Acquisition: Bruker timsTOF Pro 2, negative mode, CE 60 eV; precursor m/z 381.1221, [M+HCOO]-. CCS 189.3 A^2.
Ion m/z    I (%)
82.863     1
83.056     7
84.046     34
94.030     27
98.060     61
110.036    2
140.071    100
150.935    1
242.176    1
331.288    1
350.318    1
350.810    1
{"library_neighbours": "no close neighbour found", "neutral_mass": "336.1241", "candidate_formulas": "C17H21ClN2O3 (-0.5 ppm), C10H20N6O5S (+6.9 ppm), C12H18F6N2O2 (-10.0 ppm); 64 CHNOPSFCl formulas within 10 ppm", "formula": "C17H21ClN2O3", "fragments": "140.071 C7H10NO2-, 98.060 C5H8NO-, 94.030 C5H4NO-, 84.046 C4H6NO-", "groups": "amide; alcohol; benzene ring; piperidine; aryl chloride", "smiles": "N1(C(C)=O)CCCC(O)(C(=O)N2CCc3cc(Cl)ccc3C2)C1"}
